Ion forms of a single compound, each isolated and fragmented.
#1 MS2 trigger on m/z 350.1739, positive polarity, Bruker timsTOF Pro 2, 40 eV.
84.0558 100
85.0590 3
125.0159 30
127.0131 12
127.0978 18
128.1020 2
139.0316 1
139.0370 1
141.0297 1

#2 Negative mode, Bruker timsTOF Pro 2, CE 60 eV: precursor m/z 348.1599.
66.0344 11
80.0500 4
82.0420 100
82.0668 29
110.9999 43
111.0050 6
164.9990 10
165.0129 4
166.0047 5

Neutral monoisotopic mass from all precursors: 349.1666 from 350.1739 as [M+H]+, 349.1672 from 348.1599 as [M-H]-.
1. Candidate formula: C17H24ClN5O
2. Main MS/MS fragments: from the [M-H]- precursor, 166.0047 C8H5ClNO-; 165.0129 C9H6ClO-; 110.9999 C6H4Cl-; 82.0668 C5H8N-; 82.0420 C3H4N3-
3. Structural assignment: CC(C)CC(NC(=O)N(C)Cc1ncnn1C)c1ccc(Cl)cc1
